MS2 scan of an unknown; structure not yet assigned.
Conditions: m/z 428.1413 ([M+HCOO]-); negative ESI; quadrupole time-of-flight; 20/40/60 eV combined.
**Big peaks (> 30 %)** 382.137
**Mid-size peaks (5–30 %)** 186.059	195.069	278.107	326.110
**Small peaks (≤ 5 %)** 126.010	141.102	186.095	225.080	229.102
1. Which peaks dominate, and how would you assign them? 382.137 C18H25ClN3O2S-, 326.110 C15H21ClN3OS-, 278.107 C14H17ClN3O-, 195.069 C10H12ClN2-, 186.059 C8H12NO2S-
2. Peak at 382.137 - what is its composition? C18H25ClN3O2S-
3. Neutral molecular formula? C18H26ClN3O2S
4. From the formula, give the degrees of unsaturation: 7
5. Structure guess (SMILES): CCC(=O)NC(CCSC)C(=O)N1CCN(c2cccc(Cl)c2)CC1
